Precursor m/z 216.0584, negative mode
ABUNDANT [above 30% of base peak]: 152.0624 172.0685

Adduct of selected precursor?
[M-H]-
Monoisotopic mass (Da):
217.0663
Possible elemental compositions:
C13H12ClN (-0.7 ppm), C11H8FN3O (+2.5 ppm), C8H9F2N3O2 (-2.8 ppm)
Which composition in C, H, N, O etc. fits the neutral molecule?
C8H9F2N3O2
Annotate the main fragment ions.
172.0685 C7H8F2N3-; 152.0624 C7H7FN3-
Tentative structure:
O=C(O)C1CCc2nnc(C(F)F)n2C1
Which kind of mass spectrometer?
Orbitrap ID-X
Which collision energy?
30% (normalized)
